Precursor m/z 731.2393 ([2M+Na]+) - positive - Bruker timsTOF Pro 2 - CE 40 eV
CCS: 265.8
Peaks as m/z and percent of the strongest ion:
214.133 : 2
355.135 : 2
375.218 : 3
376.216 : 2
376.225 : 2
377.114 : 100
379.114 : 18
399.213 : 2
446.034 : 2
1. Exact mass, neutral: 354.1247
2. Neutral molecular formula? C19H19ClN4O
3. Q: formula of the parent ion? C38H38Cl2N8NaO2+
